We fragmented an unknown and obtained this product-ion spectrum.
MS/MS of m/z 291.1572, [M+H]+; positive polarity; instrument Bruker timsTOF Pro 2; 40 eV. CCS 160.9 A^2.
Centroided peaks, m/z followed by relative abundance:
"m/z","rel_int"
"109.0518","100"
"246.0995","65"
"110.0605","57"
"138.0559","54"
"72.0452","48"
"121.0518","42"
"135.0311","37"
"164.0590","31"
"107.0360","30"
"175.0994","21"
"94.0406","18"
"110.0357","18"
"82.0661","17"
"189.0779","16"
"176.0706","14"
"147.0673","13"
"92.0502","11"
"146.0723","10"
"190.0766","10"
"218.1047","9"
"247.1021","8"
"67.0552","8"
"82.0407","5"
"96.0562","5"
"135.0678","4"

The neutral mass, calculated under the [M+H]+ assumption, is 291.1572 - 1.0073 = 290.1499 Da.
How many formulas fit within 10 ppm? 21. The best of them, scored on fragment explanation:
C10H19FN6O3 -1.2 ppm, 95%
C13H18N6O2 +2.8 ppm, 97%
C11H23N4O3P -2.9 ppm, 89%
C8H19ClN10 +5.7 ppm, 83%
C10H22N6O2S -8.9 ppm, 69%
Formula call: C13H18N6O2 | +2.8 ppm | RDBE 8
MS2 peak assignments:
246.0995 C11H12N5O2+, loss of dimethylamine or ethylamine (C2H7N)
121.0518 C5H5N4+, loss of C8H14N2O2
110.0605 C6H8NO+, loss of C7H11N5O
109.0518 C4H5N4+, loss of C9H14N2O2
72.0452 C3H6NO+, loss of C10H13N5O
Observed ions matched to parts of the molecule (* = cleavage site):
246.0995 *C(=O)N1CCC(c2nc(-c3ncc[nH]3)no2)CC1
110.0605 *C(=O)N1CCC(*)CC1
72.0452 *C(=O)N(C)C
Answer: C13H18N6O2, CN(C)C(=O)N1CCC(c2nc(-c3ncc[nH]3)no2)CC1
